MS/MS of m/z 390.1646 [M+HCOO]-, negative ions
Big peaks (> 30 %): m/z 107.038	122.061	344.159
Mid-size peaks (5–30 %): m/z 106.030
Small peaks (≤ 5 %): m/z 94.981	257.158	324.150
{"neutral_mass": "345.1664", "formula": "C16H22F3N3O2", "smiles": "COc1ccc(CC(=O)NCC2CCCN(CC(F)(F)F)C2)nc1", "instrument": "Bruker timsTOF Pro 2", "collision_energy": "stepped 20/40/60 eV", "ccs": "189.2"}
